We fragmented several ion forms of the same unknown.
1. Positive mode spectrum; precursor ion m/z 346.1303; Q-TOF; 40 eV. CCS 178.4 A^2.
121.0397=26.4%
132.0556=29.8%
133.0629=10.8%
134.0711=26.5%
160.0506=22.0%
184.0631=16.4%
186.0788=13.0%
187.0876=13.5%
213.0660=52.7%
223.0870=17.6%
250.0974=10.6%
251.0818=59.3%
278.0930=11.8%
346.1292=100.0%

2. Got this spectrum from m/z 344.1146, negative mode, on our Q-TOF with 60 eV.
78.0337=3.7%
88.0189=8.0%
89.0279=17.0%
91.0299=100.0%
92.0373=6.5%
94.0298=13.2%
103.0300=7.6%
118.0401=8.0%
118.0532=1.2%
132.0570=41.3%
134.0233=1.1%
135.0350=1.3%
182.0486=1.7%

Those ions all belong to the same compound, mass 345.1230 from 346.1303 as [M+H]+, 345.1219 from 344.1146 as [M-H]-.
Formula: C19H15N5O2
Fragments: from the [M-H]- precursor, 132.0570 C7H6N3-, 118.0401 C6H4N3-, 94.0298 C5H4NO-, 89.0279 C6H3N-, 88.0189 C6H2N-
Name: 3-methyl-N-[3-(pyridin-4-yloxy)phenyl]-[1,2,4]triazolo[4,3-a]pyridine-6-carboxamide
Smiles: Cc1nnc2ccc(C(=O)Nc3cccc(Oc4ccncc4)c3)cn12
